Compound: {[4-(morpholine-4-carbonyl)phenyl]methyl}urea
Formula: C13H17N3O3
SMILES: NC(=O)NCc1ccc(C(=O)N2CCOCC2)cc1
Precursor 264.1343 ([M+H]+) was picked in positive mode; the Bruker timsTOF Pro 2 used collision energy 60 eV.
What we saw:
HIGH (30-100%): m/z 132.0452, 104.0503, 91.0551, 90.0471, 89.0394, 77.0396
MID (5-30%): m/z 160.0406, 79.0550
